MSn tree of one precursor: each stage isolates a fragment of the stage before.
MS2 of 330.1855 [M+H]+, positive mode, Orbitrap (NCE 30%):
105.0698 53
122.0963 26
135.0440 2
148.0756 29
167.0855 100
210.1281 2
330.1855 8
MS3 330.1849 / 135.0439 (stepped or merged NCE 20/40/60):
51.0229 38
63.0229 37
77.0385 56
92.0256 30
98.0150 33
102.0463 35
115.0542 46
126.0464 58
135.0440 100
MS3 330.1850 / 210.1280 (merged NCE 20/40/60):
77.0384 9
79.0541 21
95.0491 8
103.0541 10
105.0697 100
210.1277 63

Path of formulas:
C23H24NO+, minus C8H8O gives C15H16N+
Write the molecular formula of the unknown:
C23H23NO
Structure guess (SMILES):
c1cccc(C(CC(=O)NCCc2ccccc2)c2ccccc2)c1
